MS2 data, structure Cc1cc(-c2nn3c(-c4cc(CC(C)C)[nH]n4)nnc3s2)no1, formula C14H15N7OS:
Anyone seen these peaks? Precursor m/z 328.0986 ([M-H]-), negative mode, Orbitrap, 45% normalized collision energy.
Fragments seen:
<m_z>57.9751 66.0091 82.0292 105.0327 107.0244 119.0357 148.0872 162.0902 163.0981 188.0932 206.0131 328.0975</m_z>
<i>18 9 2 3 3 6 100 9 10 20 9 4</i>
<ion>"" "" "C4H4NO-" "" "" "" "" "" "" "" "C7H4N5OS-" "C14H14N7OS-"</ion>
